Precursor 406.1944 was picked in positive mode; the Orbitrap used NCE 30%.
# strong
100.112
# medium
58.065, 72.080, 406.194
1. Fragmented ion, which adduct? [M+H]+
2. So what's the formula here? C26H28ClNO
3. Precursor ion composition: C26H29ClNO+
4. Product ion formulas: 100.112 C6H14N+; 72.080 C4H10N+; 58.065 C3H8N+
5. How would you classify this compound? Phenylpropanoids and polyketides > Stilbenes
6. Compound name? Enclomiphene
7. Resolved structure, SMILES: CCN(CC)CCOc1ccc(C(=C(Cl)c2ccccc2)c2ccccc2)cc1
